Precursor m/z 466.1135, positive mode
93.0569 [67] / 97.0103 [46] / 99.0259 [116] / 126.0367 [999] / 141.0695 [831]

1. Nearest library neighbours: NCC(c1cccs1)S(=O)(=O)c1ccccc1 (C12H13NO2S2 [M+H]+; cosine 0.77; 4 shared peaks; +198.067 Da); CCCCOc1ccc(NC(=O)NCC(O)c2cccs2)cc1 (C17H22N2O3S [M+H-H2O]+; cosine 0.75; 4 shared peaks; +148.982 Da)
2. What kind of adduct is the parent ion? [M+H]+
3. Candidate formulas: C25H23NO4S2 (-1.3 ppm), C16H25FN5O4PS2 (-1.6 ppm), C21H20FNO10 (-1.9 ppm), C20H19Cl2F2N7 (+3.3 ppm), C12H20ClF4N9O2S (-5.0 ppm); 171 CHNOPSFCl formulas within 5 ppm
4. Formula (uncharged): C25H23NO4S2
5. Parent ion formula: C25H24NO4S2+
6. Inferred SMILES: COc1ccc(S(=O)(=O)C(CNC(=O)Cc2cccc3ccccc23)c2cccs2)cc1
7. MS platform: Orbitrap ID-X
8. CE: 60% (normalized)
